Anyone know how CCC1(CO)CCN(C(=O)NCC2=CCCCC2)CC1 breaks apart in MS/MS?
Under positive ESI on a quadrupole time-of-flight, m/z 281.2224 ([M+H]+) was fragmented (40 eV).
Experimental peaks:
m/z, int
67.0548, 19
70.0659, 9
81.0705, 9
83.0863, 5
84.0813, 46
93.0704, 7
95.0860, 44
96.0829, 12
97.1015, 16
98.0970, 6
107.0858, 4
109.1017, 24
110.0966, 13
114.0555, 21
124.1124, 9
126.1280, 80
140.1072, 6
144.1386, 100
152.1074, 5
170.1180, 15
Ion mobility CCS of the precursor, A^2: 172.4
